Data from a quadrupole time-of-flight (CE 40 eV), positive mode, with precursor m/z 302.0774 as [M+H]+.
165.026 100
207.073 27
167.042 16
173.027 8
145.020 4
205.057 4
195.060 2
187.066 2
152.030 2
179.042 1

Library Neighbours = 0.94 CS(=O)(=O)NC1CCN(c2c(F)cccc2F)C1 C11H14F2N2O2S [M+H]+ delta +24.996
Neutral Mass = 301.0697
Candidate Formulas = C12H13F2N3O2S (+1.6 ppm), C9H12ClN7O3 (+3.7 ppm), C15H12FN3OS (+5.4 ppm), C12H8FN7O2 (-7.4 ppm), C10H17ClFNO6 (-9.0 ppm); 47 CHNOPSFCl formulas within 10 ppm
Formula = C12H13F2N3O2S
Fragments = 207.073 C11H9F2N2+, 205.057 C11H7F2N2+, 167.042 C8H5F2N2+, 165.026 C8H3F2N2+, 145.020 C8H2FN2+
Name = N-[1-(4-cyano-2,6-difluorophenyl)pyrrolidin-3-yl]methanesulfonamide
Smiles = CS(=O)(=O)NC1CCN(c2c(F)cc(C#N)cc2F)C1
